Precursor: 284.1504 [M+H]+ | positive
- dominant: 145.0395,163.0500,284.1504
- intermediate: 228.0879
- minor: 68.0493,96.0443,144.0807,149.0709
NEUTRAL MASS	283.1433
FORMULA	C15H17N5O
NEUTRAL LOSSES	C4H8 (butene) to 228.0879
GROUPS	amide; pyridine; imidazole; pyrazole
SMILES	CC(C)Cn1cc(NC(=O)c2ncn3ccccc23)cn1
INSTRUMENT	Orbitrap ID-X
COLLISION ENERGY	NCE 20%
